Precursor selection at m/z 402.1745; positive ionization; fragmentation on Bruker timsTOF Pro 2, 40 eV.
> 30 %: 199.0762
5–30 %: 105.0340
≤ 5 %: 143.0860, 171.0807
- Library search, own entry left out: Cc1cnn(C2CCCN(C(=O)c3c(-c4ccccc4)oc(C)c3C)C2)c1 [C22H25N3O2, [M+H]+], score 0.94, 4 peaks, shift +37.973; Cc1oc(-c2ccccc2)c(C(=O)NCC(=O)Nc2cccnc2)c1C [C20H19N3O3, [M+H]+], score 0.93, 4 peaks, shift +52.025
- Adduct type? [M+H]+
- What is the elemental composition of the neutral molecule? C22H27NO4S
- Annotated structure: Cc1c(C)oc(-c2ccccc2)c1C(=O)N1CCS(=O)(=O)C2(CCCCC2)C1
- Proper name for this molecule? 4-(4,5-dimethyl-2-phenylfuran-3-carbonyl)-1lambda6-thia-4-azaspiro[5.5]undecane-1,1-dione
